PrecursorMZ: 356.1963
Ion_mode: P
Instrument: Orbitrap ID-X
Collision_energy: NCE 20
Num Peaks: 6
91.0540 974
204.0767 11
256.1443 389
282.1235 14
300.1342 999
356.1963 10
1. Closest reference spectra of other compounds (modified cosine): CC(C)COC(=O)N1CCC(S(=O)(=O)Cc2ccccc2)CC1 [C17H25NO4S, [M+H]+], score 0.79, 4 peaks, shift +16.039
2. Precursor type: [M+H]+
3. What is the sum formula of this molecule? C20H25N3O3
4. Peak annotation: 300.1342 C16H18N3O3+; 256.1443 C15H18N3O+; 91.0540 C7H7+
5. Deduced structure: CC(C)(C)n1nc(C2CCC(=O)C2)cc1NC(=O)OCc1ccccc1
